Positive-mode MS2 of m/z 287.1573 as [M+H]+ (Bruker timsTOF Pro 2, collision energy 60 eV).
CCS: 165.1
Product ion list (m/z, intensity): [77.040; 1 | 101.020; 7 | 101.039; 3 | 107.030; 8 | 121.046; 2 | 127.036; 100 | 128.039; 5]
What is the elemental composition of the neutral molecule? C14H20F2N2O2
Deduced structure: CC(C)C(NC(=O)NCC(C)O)c1ccc(F)cc1F
Identify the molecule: 1-[1-(2,4-difluorophenyl)-2-methylpropyl]-3-[(2R)-2-hydroxypropyl]urea
